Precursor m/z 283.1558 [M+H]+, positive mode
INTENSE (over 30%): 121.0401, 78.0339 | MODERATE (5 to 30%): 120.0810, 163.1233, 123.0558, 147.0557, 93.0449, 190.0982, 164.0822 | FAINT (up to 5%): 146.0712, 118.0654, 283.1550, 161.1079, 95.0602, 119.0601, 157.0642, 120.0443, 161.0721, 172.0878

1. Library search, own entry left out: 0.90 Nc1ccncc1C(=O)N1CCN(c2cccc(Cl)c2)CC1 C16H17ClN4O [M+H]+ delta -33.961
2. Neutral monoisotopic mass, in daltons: 282.1481
3. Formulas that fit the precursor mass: C16H18N4O (+1.6 ppm), C16H26S2 (+3.3 ppm), C15H23ClN2O (-4.8 ppm), C12H26O5S (-5.6 ppm), C10H23ClN4O3 (+9.4 ppm); 18 CHNOPSFCl formulas within 10 ppm
4. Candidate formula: C16H18N4O
5. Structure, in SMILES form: C1CN(C(=O)c2cnccc2N)CCN1c1ccccc1
6. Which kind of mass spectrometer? Bruker timsTOF Pro 2
7. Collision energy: 40 eV
8. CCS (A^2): 171.9
